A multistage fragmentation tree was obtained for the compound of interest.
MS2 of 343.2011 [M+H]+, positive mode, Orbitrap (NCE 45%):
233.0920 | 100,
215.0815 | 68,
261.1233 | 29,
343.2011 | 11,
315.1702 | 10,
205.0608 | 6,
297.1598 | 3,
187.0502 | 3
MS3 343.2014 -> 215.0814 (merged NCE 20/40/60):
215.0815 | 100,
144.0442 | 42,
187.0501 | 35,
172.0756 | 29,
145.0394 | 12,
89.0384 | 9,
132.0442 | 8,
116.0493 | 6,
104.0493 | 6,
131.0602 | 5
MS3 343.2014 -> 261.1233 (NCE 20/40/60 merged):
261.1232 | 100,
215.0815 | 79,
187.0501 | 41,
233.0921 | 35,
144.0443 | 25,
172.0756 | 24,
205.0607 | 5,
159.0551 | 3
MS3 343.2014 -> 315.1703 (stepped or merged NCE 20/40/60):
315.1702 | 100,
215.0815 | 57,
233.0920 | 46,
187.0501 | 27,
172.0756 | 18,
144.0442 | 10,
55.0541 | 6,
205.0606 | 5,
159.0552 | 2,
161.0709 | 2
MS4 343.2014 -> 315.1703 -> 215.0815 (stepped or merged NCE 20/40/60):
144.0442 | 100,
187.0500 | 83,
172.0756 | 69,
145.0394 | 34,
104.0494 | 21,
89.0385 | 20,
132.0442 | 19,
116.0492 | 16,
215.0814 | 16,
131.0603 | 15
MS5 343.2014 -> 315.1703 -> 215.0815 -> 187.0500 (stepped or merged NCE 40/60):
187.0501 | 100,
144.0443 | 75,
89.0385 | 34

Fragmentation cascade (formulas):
C20H27N2O3+ -(C8H16O)-> C12H11N2O2+
C20H27N2O3+ -(C6H10)-> C14H17N2O3+
C20H27N2O3+ -(C2H4)-> C18H23N2O3+ -(C6H12O)-> C12H11N2O2+ -(C2H4)-> C10H7N2O2+
Question: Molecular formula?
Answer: C20H26N2O3
Question: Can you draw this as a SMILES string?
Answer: CCOC(=O)c1cnc2ccc(OCC)cc2c1NC1CCCCC1
Question: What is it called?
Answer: ethyl 4-(cyclohexylamino)-6-ethoxy-3-quinolinecarboxylate
